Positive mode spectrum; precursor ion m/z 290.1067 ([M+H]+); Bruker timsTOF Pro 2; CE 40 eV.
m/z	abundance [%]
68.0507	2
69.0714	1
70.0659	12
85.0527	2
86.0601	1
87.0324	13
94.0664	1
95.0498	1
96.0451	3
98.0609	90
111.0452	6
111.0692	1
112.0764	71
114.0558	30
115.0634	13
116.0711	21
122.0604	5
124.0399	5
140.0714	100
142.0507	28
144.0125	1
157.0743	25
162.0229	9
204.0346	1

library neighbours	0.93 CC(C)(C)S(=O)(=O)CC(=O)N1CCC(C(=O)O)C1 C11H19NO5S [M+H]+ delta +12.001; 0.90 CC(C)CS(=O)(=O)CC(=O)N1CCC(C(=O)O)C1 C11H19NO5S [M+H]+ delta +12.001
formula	C12H19NO5S
smiles	O=C(O)C1CCN(C(=O)CS(=O)(=O)C2CCCC2)C1
